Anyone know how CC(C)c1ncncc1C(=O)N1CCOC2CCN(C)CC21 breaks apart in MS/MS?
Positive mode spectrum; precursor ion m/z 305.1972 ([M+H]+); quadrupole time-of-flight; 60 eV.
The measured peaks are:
<pre>
77.039; 25 = C6H5+
79.029; 4 = C4H3N2+
80.050; 8 = C5H6N+
81.057; 5 = C5H7N+
93.045; 6
93.057; 6 = C6H7N+
94.066; 27 = C6H8N+
95.050; 4 = C6H7O+
96.081; 9 = C6H10N+
104.050; 44 = C7H6N+
106.053; 4 = C6H6N2+
107.061; 10 = C6H7N2+
119.061; 19 = C7H7N2+
121.077; 42 = C7H9N2+
122.061; 6 = C7H8NO+
131.061; 100 = C8H7N2+
134.048; 4 = C7H6N2O+
149.072; 49 = C8H9N2O+
192.114; 4 = C10H14N3O+
</pre>
CCS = 179.3
